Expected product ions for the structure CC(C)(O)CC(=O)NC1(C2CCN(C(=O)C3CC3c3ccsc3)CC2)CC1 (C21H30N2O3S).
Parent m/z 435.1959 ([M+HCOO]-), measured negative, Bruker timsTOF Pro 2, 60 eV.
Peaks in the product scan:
#peak_mz;I
123.027;100
166.034;77
234.095;66
149.006;33
259.091;32
134.097;21
152.109;15
180.048;14
